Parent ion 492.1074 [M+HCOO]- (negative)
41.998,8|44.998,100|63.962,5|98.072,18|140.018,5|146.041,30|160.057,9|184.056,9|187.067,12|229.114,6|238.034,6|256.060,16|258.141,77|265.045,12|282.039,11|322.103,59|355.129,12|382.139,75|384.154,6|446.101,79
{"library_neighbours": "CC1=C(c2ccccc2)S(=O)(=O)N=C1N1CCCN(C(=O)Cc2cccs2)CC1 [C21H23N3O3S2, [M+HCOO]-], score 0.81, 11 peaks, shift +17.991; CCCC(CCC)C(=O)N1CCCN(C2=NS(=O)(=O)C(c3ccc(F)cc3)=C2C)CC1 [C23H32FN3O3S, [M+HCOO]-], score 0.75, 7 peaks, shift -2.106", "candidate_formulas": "C21H22FN3O3S2 (+1.2 ppm), C14H27Cl2N5O5S (-4.0 ppm), C29H15F2NO2 (+4.7 ppm), C15H16F3N7O6 (-5.0 ppm); 138 CHNOPSFCl formulas within 5 ppm", "formula": "C21H22FN3O3S2", "fragments": "446.101 C21H21FN3O3S2-, 382.139 C21H21FN3OS-, 258.141 C15H17FN3-", "neutral_losses": "CH2O2 (formic acid from the adduct) to 446.101", "groups": "amide, sulfonamide, benzene ring, thiophene, aryl fluoride", "smiles": "CC1=C(c2ccc(F)cc2)S(=O)(=O)N=C1N1CCCN(C(=O)Cc2ccsc2)CC1", "name": "1-{4-[5-(4-FLUOROPHENYL)-4-METHYL-1,1-DIOXIDO-3-ISOTHIAZOLYL]-1,4-DIAZEPAN-1-YL}-2-(3-THIENYL)ETHANONE", "instrument": "Orbitrap ID-X, MSn scans merged into one pseudo-MS2", "collision_energy": "NCE 15/20/40/60 merged"}
